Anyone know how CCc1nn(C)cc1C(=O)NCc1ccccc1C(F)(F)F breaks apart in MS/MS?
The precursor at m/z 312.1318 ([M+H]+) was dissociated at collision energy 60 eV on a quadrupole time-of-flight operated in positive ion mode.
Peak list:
above 30% of base peak: 109.0452 159.0423 | 5-30%: 137.0716 119.0298 83.0606 82.0288 139.0360 83.0297 | below 5%: 92.0496 122.0480 99.0226 109.0762 111.0917 94.0528 147.0356 96.0680
Ion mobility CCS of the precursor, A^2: 172.3
